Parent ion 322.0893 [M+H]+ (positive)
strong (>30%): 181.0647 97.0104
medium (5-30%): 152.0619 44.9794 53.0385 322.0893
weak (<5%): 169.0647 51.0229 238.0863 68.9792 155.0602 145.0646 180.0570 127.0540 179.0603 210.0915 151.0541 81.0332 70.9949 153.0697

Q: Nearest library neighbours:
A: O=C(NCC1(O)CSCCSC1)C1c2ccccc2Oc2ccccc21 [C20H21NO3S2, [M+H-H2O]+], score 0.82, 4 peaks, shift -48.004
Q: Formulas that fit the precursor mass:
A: C11H11N7O5 (-0.4 ppm), C11H19N3O4S2 (+1.0 ppm), C19H15NO2S (-1.0 ppm); 32 CHNOPSFCl formulas within 5 ppm
Q: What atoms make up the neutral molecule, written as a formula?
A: C19H15NO2S
Q: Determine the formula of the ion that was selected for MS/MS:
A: C19H16NO2S+
Q: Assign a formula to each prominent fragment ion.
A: 181.0647 C13H9O+, 152.0619 C12H8+, 97.0104 C5H5S+
Q: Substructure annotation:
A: amide, benzene ring, thiophene
Q: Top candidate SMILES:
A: O=C(NCc1ccsc1)C1c2ccccc2Oc2ccccc21
Q: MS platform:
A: Orbitrap ID-X, MSn scans merged into one pseudo-MS2
Q: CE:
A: NCE 20/30/40/60 merged
